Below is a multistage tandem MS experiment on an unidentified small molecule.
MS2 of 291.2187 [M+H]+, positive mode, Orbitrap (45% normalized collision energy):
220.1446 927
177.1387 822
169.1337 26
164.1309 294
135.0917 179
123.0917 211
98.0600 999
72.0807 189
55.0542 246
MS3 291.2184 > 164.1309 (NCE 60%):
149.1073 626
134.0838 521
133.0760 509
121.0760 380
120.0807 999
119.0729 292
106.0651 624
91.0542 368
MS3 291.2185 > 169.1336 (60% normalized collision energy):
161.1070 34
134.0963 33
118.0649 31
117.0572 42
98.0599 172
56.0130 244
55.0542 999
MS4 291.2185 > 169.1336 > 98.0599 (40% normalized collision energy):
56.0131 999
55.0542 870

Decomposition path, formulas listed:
C16H27N4O+ -(C6H11N2O)-> C10H16N2+
C16H27N4O+ -(C7H10N2)-> C9H17N2O+ -(C4H9N)-> C5H8NO+
{"formula": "C16H26N4O", "smiles": "CN(C)c1ccc(C(C)(C)CNC(=O)N2CCCC2)cn1"}
